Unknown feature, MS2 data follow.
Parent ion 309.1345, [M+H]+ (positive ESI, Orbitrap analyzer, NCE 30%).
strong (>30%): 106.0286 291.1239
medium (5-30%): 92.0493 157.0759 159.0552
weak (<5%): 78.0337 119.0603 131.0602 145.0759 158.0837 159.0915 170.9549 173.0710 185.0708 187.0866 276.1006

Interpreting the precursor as [M+H]+ gives M = 309.1345 - 1.0073, i.e. 308.1272 Da.
20 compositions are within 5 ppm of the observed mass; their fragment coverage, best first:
C17H16N4O2 -0.3 ppm, 99%
C8H18FN8O2P -0.7 ppm, 98%
C14H17FN4O3 -4.0 ppm, 69%
C10H13FN10O +4.7 ppm, 69%
C12H16F4N4O +3.9 ppm, 55%
Final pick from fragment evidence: C17H16N4O2, at -0.3 ppm, RDBE 12.
Candidate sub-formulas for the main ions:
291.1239 C17H15N4O+, loss of water (H2O)
173.0710 C10H9N2O+, loss of C7H8N2O
159.0915 C10H11N2+, loss of C7H6N2O2
157.0759 C10H9N2+, loss of C7H8N2O2
106.0286 C6H4NO+, loss of C11H13N3O
Q: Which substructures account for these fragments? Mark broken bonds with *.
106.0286 *C(=O)c1cccnc1
Which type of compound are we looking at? Organoheterocyclic compounds > Azoles > Pyrazoles
Answer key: nifenazone (C17H16N4O2); SMILES Cc1c(NC(=O)c2cccnc2)c(=O)n(-c2ccccc2)n1C
